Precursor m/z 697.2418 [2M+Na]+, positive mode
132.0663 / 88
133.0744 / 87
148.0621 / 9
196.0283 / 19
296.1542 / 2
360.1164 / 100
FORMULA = C16H20FN3O2S
FRAGMENTS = 133.0744 C6H10N2Na+
SMILES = Cc1ccc(F)c2c1N(S(=O)(=O)c1cn(C(C)C)cn1)CCC2
INSTRUMENT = Bruker timsTOF Pro 2
COLLISION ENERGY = 60 eV
CCS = 247.1
